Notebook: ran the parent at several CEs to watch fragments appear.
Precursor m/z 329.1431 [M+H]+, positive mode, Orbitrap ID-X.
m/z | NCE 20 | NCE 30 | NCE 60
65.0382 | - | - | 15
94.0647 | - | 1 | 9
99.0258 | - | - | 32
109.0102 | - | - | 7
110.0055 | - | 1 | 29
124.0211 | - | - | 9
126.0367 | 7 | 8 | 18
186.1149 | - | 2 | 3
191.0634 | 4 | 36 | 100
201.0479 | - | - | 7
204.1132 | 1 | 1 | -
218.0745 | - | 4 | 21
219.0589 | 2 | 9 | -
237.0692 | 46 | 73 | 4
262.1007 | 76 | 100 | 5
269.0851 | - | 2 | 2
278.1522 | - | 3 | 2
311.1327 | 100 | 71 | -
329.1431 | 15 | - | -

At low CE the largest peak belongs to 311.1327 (C17H19N4S+); by high CE, 191.0634 (C10H11N2S+) is largest.
fragments: 311.1327 C17H19N4S+; 262.1007 C13H16N3OS+; 218.0745 C11H12N3S+; 191.0634 C10H11N2S+; 126.0367 C6H8NS+; 65.0382 C5H5+
formula: C17H20N4OS
smiles: CC(C)c1sc(-n2cccc2)nc1C(=O)NCCn1cccc1
